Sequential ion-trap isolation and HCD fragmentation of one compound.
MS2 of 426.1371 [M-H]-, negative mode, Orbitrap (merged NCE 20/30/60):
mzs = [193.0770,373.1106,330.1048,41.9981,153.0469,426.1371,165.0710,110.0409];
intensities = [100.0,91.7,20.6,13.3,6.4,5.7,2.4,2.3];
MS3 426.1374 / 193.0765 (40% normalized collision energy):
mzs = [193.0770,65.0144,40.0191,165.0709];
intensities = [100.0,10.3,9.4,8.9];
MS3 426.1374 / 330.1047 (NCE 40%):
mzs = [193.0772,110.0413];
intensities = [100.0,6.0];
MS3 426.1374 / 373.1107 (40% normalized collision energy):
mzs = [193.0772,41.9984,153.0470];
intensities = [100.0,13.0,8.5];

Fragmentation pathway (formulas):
C24H17FN5O2-, minus C11H8FN3O2 gives C13H9N2-
C24H17FN5O2-, minus C4H4N2O gives C20H13FN3O-
C24H17FN5O2-, minus C3H3N gives C21H14FN4O2-
formula: C24H18FN5O2
smiles: N#CCCn1cc(C(=O)Nc2ccc(F)c(C(N)=O)c2)c(-c2cccc3ccccc23)n1
